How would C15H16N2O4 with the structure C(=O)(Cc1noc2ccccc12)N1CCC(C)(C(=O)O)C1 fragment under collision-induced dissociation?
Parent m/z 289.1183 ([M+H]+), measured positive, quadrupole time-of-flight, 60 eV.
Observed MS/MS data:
strong (>30%): 77.0400 84.0818 102.0351 132.0455
medium (5-30%): 82.0666 92.0271 104.0503 105.0340
weak (<5%): 74.0165 76.0188 130.0412 130.0877
CCS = 165.5
